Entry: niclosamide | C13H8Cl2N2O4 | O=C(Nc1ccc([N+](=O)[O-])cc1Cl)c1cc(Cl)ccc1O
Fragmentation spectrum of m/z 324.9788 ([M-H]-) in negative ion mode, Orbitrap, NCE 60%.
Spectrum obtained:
MZ=179.009, RelativeIntensity=38
MZ=170.996, RelativeIntensity=999
MZ=151.990, RelativeIntensity=29, id=C7H3ClNO-
MZ=140.998, RelativeIntensity=36
MZ=135.019, RelativeIntensity=192
MZ=105.021, RelativeIntensity=88
